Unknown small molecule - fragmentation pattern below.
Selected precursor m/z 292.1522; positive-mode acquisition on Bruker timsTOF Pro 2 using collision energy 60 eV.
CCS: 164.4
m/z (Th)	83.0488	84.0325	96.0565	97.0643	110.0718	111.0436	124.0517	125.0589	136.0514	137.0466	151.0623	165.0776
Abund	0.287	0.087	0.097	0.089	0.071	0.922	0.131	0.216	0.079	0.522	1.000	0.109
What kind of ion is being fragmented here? [M+H]+. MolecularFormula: C12H17N7O2. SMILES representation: COc1c(N)ncnc1N1CCOC(c2nc(C)n[nH]2)C1.
